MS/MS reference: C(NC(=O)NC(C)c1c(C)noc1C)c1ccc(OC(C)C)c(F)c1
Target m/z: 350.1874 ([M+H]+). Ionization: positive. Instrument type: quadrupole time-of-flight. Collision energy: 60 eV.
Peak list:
strong (>30%): 82.0651 [C5H8N+] 125.0403 [C7H6FO+]
medium (5-30%): 67.0418 [C4H5N+] 77.0386 [C6H5+] 80.0498 [C5H6N+] 81.0573 [C5H7N+] 98.0607 [C5H8NO+] 105.0339 [C7H5O+] 124.0758 [C7H10NO+]
weak (<5%): 79.0540 96.0801 [C6H10N+] 167.0832
CCS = 176.0
